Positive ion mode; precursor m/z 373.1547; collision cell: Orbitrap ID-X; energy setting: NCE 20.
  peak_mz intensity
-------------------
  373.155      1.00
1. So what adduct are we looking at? [M+H]+
2. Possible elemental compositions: C23H20N2O3 (+0.1 ppm), C17H26Cl2N4O (-2.5 ppm), C12H22F2N4O7 (+4.8 ppm); 50 CHNOPSFCl formulas within 5 ppm
3. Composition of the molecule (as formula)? C23H20N2O3
